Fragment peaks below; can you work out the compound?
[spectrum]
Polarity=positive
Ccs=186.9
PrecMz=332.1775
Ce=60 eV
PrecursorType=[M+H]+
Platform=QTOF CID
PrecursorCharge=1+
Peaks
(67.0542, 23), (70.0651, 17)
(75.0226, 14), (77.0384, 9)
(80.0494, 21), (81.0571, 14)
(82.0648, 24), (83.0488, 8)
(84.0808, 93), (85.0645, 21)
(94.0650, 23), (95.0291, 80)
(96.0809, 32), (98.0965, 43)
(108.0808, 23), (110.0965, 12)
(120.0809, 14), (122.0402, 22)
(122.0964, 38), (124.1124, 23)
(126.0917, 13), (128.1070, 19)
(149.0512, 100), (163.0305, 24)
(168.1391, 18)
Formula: C18H22FN3O2
Smiles: Fc1cccc(-c2noc(C3CCCN(CC4CCCO4)C3)n2)c1
